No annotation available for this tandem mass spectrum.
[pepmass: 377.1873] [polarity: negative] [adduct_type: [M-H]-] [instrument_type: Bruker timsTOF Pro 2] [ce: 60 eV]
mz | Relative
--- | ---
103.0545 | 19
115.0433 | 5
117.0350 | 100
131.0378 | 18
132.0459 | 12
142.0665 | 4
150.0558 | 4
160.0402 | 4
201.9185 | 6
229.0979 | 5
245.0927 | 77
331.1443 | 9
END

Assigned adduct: [M-H]-. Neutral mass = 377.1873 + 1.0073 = 378.1946 Da.
Searched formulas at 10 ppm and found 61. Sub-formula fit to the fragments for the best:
C23H26N2O3 +0.6 ppm, 98%
C16H26N8OS -1.2 ppm, 98%
C20H27FN2O4 -2.4 ppm, 98%
C18H27ClN6O +2.9 ppm, 98%
Result: C23H26N2O3 (+0.6 ppm, RDBE 12). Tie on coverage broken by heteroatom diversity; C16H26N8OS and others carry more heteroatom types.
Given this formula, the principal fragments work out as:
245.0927 C13H13N2O3-, loss of C10H12
132.0459 C8H6NO-, loss of C15H19NO2
131.0378 C8H5NO-, loss of C15H20NO2
117.0350 C8H5O-, loss of C15H20N2O2
103.0545 C8H7-, loss of C15H18N2O3
Fragment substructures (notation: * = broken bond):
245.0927 *C(=O)Nc1cc(C(=O)N2CCOCC2)ccc1C
117.0350 *C(=O)c1ccc(C)c(*)c1
These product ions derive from Cc1ccc(C(=O)N2CCOCC2)cc1NC(=O)C1(c2ccccc2)CCC1, molecular formula C23H26N2O3.
